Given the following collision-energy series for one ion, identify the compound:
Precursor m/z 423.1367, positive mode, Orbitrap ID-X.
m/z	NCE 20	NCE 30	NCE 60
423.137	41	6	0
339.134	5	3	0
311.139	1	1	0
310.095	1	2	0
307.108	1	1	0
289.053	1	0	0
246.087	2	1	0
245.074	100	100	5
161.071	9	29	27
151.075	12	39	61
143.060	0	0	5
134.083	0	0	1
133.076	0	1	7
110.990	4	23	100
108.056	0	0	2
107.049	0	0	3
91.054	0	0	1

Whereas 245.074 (C13H13N2OS+) is the most intense fragment under gentle conditions, 110.990 (C5H3OS+) prevails under harsh ones.
What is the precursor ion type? [M+H]+. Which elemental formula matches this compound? C23H22N2O4S. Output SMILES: COc1ccc(CC(=O)Nc2ccc3c(c2)N(C(=O)c2cccs2)CC3)cc1OC.
